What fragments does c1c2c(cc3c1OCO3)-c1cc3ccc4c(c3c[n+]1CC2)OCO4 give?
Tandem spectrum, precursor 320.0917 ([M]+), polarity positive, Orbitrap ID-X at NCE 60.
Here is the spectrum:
s (above 30% of base peak): m/z 262.0867	292.0978	234.0918	277.0740	249.0789	290.0822	320.0926	264.1025	204.0811
m (5-30%): m/z 233.0840	318.0770	248.0711
